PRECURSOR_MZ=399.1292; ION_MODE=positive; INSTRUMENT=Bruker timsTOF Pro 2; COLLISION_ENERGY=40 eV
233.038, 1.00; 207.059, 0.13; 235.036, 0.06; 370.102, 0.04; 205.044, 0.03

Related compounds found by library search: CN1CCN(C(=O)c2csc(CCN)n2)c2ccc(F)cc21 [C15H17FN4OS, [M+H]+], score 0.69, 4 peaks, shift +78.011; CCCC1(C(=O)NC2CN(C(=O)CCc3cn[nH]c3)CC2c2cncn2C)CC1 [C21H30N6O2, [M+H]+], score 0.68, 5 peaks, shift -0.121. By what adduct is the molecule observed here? [M+H]+. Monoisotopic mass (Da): 398.1213. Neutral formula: C20H19FN4O2S. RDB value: 13. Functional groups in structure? amide; secondary amine; benzene ring; thiophene; pyrimidine; aryl fluoride. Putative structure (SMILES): Cc1c(C(=O)Nc2ccc3c(c2F)CCNC3)sc2nc3n(c(=O)c12)CCC3.
